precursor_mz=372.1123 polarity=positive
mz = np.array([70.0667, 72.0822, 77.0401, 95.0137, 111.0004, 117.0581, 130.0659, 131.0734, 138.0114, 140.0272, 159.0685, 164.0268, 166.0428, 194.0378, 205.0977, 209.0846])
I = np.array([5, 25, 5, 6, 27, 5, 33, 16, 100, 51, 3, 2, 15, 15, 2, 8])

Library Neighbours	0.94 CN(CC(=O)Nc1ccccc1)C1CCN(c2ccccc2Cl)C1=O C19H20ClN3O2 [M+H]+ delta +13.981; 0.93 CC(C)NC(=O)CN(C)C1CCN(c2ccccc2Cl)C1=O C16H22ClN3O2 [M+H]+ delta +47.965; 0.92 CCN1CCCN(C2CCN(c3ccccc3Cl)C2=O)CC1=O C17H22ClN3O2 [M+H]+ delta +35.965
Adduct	[M+H]+
Candidate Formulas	C10H23ClN7O2PS (-2.7 ppm), C10H20F3NO10 (+2.9 ppm), C19H18ClN3O3 (+3.6 ppm), C19H18ClF4N (-3.7 ppm), C14H18ClF4N3O2 (+7.2 ppm); 113 CHNOPSFCl formulas within 10 ppm
Formula	C19H18ClN3O3
Fragments	194.0378 C10H9ClNO+, 166.0428 C9H9ClN+, 140.0272 C7H7ClN+, 138.0114 C7H5ClN+, 131.0734 C9H9N+, 130.0659 C9H8N+, 111.0004 C6H4Cl+, 72.0822 C4H10N+
Rdbe	12
Smiles	CN(Cc1cc(-c2ccco2)on1)C1CCN(c2ccccc2Cl)C1=O
Instrument	Bruker timsTOF Pro 2
Collision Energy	60 eV
Ccs	187.0
